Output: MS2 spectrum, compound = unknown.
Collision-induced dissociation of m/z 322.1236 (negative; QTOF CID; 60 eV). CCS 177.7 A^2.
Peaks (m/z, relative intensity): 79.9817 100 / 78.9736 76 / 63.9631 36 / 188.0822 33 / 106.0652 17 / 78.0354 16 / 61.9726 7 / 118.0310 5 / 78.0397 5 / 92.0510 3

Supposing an [M-H]- ion, M works out to 322.1236 + 1.0073 = 323.1309 Da.
Formula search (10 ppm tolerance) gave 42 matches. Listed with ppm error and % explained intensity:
C15H21N3O3S +1.6 ppm, 100%
C12H22FN3O4S -1.9 ppm, 89%
C9H22N7O2PS +4.8 ppm, 100%
C10H21F4N3O2S +5.6 ppm, 88%
Coverage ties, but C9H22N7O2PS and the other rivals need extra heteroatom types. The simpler C15H21N3O3S is right (+1.6 ppm; RDBE 7).
Product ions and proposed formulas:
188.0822 C10H10N3O-, loss of C5H10O2S
118.0310 C7H4NO-, loss of C8H16N2O2S
106.0652 C7H8N-, loss of C8H12N2O3S
79.9817 H2NO2S-, loss of C15H18N2O
78.9736 HNO2S-, loss of C15H19N2O
78.0397 C2H8NS-, loss of C13H12N2O3
78.0354 C5H4N-, loss of C10H16N2O3S
63.9631 O2S-, loss of C15H20N3O
61.9726 NOS-, loss of C15H20N2O2
So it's CN1C(=O)CC(NS(=O)(=O)CCC2CC2)C1c1cccnc1, which fits C15H21N3O3S.
